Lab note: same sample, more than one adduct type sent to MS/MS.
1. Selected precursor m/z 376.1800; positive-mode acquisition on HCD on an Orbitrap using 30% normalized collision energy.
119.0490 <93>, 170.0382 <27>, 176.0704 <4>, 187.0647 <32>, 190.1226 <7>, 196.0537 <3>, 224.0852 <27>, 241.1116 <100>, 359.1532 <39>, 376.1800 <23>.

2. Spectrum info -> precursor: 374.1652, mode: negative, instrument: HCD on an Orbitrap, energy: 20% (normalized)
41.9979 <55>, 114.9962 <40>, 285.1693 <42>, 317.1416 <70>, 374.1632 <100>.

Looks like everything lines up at 375.1727 from 376.1800 as [M+H]+, 375.1725 from 374.1652 as [M-H]- neutral.
{"formula": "C18H25N5O2S", "fragments": "from the [M-H]- precursor, 317.1416 C16H21N4OS-, 285.1693 C16H21N4O-, 41.9979 CNO-", "smiles": "CCn1c(SCC(N)=O)nnc1C(NC(=O)c1cccc(C)c1)C(C)C"}
